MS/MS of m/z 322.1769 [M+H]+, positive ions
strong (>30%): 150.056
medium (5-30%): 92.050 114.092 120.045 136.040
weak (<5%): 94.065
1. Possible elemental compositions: C13H24FN3O5 (-1.2 ppm), C16H23N3O4 (+2.4 ppm), C11H24ClN7O2 (+5.1 ppm), C11H21F2N7O2 (-8.9 ppm); 25 CHNOPSFCl formulas within 10 ppm
2. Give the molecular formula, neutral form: C16H23N3O4
3. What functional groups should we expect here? amide; methoxy; pyridine; pyrrolidine
4. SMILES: CNC(=O)C1(COC)CCCN1C(=O)c1ccc(C)nc1OC
5. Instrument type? Bruker timsTOF Pro 2
6. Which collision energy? 40 eV
7. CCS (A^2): 174.4
